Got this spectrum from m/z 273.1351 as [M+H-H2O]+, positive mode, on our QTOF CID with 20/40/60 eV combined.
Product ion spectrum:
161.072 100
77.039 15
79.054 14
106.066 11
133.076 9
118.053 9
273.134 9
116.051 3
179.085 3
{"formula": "C14H18N4O3", "name": "rac-(5R,7S)-N,5,7-trimethyl-N-[(1,2-oxazol-3-yl)methyl]-1H,4H,5H,7H-pyrano[3,4-c]pyrazole-3-carboxamide", "smiles": "CC1Cc2c(C(=O)N(C)Cc3ccon3)n[nH]c2C(C)O1"}
